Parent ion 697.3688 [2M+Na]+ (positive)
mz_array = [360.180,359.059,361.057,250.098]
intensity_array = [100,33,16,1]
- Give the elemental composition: C19H23N5O
- SMILES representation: N(CCC#N)(C(=O)Nc1cc(-c2ccccc2)nn1C(C)C)C1CC1
- Compound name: 3-(2-cyanoethyl)-3-cyclopropyl-1-[3-phenyl-1-(propan-2-yl)-1H-pyrazol-5-yl]urea
- Which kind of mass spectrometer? Bruker timsTOF Pro 2
- CE: 40 eV
- Collision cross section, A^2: 257.5
